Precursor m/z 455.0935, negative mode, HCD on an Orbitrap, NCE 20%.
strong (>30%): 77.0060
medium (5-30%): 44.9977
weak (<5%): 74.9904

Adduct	[M+HCOO]-
Neutral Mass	410.0955
Formula	C20H23ClO5S
Fragments	77.0060 C2H5OS-
Groups	ketone, alcohol, methoxy, thioether, benzene ring, aryl chloride
Smiles	COc1cc(C(CC(=O)c2ccc(Cl)cc2)SCCO)cc(OC)c1OC
